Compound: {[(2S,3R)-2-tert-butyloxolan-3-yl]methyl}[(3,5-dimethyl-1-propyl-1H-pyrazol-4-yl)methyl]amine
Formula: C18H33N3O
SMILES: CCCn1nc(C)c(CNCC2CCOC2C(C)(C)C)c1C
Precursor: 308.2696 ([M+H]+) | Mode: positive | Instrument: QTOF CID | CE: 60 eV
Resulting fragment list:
(68.049,6)|(82.066,11)|(93.069,12)|(94.064,16)|(95.071,8)|(96.083,10)|(97.078,12)|(109.077,100)|(121.067,6)|(163.088,6)
